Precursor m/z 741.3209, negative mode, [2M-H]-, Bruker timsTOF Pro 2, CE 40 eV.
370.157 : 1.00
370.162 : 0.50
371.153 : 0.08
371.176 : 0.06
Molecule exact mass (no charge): 371.1645. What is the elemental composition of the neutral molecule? C20H22FN3O3. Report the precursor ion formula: C40H43F2N6O6-. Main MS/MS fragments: 370.157 C20H21FN3O3-.
